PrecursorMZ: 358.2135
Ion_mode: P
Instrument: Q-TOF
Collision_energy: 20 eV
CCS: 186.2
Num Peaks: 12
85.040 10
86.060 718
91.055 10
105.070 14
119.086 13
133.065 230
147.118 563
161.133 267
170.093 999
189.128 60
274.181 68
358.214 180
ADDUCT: [M+H]+
FRAGMENTS: 170.093 C7H12N3O2+, 147.118 C11H15+, 86.060 C4H8NO+
FORMULA: C20H27N3O3
GROUPS: amide; benzene ring; morpholine
SMILES: C1CN(C(=O)CCc2ccc(CC(C)C)cc2)C(c2nc(C)no2)CO1
